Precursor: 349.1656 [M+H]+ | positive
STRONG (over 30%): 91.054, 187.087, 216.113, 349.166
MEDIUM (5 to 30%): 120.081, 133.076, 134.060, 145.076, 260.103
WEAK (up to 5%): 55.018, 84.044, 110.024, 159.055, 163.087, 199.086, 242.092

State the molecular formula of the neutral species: C20H20N4O2. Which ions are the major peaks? 216.113 C12H14N3O+, 187.087 C11H11N2O+, 91.054 C7H7+. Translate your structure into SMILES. n1oc(C2CN(C(=O)Nc3ccc(C)cc3)C2)nc1Cc1ccccc1. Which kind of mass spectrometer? Orbitrap ID-X. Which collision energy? 20% (normalized).
